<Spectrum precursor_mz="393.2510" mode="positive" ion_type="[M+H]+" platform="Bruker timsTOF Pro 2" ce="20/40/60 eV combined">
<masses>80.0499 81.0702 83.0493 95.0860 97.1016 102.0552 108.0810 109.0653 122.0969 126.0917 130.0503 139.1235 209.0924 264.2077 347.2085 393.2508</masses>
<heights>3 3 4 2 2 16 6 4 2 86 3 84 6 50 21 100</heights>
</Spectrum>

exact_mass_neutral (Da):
392.2424
Formulas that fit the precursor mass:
C20H32N4O4 (+3.5 ppm), C22H36ClF3 (-5.2 ppm), C25H32N2O2 (-6.8 ppm), C17H34ClFN6O (-7.5 ppm); 39 CHNOPSFCl formulas within 10 ppm
What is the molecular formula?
C20H32N4O4
Which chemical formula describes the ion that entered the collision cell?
C20H33N4O4+
Formula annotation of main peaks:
347.2085 C18H27N4O3+; 264.2077 C15H26N3O+; 209.0924 C10H13N2O3+; 139.1235 C8H15N2+; 126.0917 C7H12NO+; 108.0810 C7H10N+; 102.0552 C4H8NO2+; 83.0493 C5H7O+
Neutral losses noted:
C2H6O (ethanol) to 347.2085
How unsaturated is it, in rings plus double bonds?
7
Structure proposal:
CCOC(=O)NCC(=O)N1CCCC(Cc2nc(C3CCCCCC3)no2)C1
Name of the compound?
ethyl N-(2-{3-[(3-cycloheptyl-1,2,4-oxadiazol-5-yl)methyl]piperidin-1-yl}-2-oxoethyl)carbamate
